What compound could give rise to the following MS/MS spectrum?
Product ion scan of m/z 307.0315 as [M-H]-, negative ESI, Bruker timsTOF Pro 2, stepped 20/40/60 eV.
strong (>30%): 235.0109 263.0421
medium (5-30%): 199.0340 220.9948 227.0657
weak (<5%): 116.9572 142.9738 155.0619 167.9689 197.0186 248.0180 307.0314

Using [M-H]-, the arithmetic 307.0315 + 1.0073 gives 308.0388 Da for M.
Elemental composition C14H13ClN2O2S (+0.5 ppm, RDBE 9), picked from 87 formulas within 10 ppm.
Fragment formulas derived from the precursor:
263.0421 C13H12ClN2S-, loss of carbon dioxide (CO2)
235.0109 C11H8ClN2S-, loss of C3H4O2
227.0657 C13H11N2S-, loss of CHClO2
220.9948 C10H6ClN2S-, loss of C4H6O2
116.9572 C4H2ClS-, loss of C10H10N2O2
Possible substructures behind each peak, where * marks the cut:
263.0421 *c1cnc(C=Cc2cc(Cl)cs2)nc1C(C)C
227.0657 *c1csc(C=Cc2ncc(*)c(C(C)C)n2)c1
220.9948 *c1cnc(C=Cc2cc(Cl)cs2)nc1*
116.9572 *c1cc(Cl)cs1
Output: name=2-[2-(4-chlorothiophen-2-yl)ethenyl]-4-(propan-2-yl)pyrimidine-5-carboxylic acid; formula=C14H13ClN2O2S; smiles=CC(C)c1nc(C=Cc2cc(Cl)cs2)ncc1C(=O)O
FYI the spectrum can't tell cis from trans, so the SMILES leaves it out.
